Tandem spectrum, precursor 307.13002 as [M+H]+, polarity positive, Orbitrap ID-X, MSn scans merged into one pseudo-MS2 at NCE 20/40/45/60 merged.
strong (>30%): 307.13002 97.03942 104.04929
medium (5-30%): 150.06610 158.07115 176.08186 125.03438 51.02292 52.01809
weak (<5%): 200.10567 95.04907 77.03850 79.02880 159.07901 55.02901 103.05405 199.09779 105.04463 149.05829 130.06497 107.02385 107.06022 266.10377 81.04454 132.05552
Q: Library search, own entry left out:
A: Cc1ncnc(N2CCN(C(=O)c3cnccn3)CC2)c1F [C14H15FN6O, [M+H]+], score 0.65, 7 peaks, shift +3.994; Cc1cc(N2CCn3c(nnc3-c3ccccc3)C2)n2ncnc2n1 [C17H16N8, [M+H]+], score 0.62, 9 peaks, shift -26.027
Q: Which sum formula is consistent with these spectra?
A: C16H14N6O
Q: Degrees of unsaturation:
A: 13
Q: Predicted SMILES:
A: O=C(c1cnccn1)N1CCn2c(nnc2-c2ccccc2)C1
Q: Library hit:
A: [3-PHENYL-5,6-DIHYDRO[1,2,4]TRIAZOLO[4,3-A]PYRAZIN-7(8H)-YL](2-PYRAZINYL)METHANONE
